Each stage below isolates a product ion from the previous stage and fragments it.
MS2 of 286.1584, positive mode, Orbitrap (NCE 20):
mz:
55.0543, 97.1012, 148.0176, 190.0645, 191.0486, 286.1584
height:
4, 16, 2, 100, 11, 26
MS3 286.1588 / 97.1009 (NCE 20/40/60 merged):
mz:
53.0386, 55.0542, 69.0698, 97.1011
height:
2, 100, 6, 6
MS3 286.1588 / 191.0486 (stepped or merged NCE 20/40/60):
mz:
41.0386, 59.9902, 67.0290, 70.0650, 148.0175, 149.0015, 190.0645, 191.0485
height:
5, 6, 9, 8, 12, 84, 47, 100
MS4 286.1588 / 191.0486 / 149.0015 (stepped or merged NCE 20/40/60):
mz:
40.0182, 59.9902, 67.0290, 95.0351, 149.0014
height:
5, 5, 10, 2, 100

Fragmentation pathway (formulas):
C13H24N3O2S+, minus C6H11N3O2S gives C7H13+
Adduct	[M+H]+
Formula	C13H23N3O2S
Smiles	C(C)(C)n1cnc(S(=O)(=O)NC2CCCC2(C)C)c1
